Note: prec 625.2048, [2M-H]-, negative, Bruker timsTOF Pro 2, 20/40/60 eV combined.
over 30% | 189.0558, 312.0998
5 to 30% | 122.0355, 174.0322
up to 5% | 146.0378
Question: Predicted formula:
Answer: C16H15N3O4
Question: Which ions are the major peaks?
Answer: 312.0998 C16H14N3O4-, 189.0558 C11H9O3-, 122.0355 C5H4N3O-
Question: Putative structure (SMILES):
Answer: COc1ccc2c(CC(=O)NCc3cc[nH]n3)cc(=O)oc2c1
